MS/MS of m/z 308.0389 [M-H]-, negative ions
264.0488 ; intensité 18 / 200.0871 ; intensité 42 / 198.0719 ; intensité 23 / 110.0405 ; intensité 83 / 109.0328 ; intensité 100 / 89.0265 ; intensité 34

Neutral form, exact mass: 309.0471
Possible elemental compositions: C10H17ClN3O2PS (-1.9 ppm), C14H12FNO4S (-3.0 ppm), C12H12ClN5OS (+3.5 ppm); 32 CHNOPSFCl formulas within 5 ppm
Elemental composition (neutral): C14H12FNO4S
Report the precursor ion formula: C14H11FNO4S-
SMILES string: Cc1cccc(S(=O)(=O)Nc2ccc(C(=O)O)c(F)c2)c1
Instrument: Orbitrap ID-X
Energy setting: 60% (normalized)
